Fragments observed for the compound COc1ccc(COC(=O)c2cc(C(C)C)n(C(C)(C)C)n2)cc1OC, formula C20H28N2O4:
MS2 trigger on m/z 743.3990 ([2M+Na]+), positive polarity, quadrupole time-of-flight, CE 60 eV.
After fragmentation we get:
High (>30%): 151.0760 [C9H11O2+]
Mid (5-30%): 247.1423 [C12H20N2NaO2+],283.1416 [C15H20N2NaO2+],327.1320 [C16H20N2NaO4+],383.1950 [C20H28N2NaO4+]
Low (<5%): 339.2044 [C19H28N2NaO2+]
CCS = 277.0
